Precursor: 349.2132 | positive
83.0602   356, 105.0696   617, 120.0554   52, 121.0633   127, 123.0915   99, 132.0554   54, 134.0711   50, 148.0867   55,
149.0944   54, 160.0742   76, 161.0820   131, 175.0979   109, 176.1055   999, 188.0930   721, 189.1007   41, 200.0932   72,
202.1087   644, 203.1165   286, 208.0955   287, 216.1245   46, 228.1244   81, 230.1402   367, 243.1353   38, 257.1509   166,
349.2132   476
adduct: [M+H]+
formula: C20H24N6
fragments: 257.1509 C13H17N6+; 230.1402 C12H16N5+; 203.1165 C10H13N5+; 202.1087 C10H12N5+; 188.0930 C9H10N5+; 176.1055 C9H12N4+; 105.0696 C8H9+; 83.0602 C4H7N2+
name: 4-(2-methyl-1H-imidazol-1-yl)-6-[4-(2-phenylethyl)piperazin-1-yl]pyrimidine
smiles: Cc1nccn1-c1cc(N2CCN(CCc3ccccc3)CC2)ncn1
instrument: Orbitrap ID-X
collision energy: 60% (normalized)
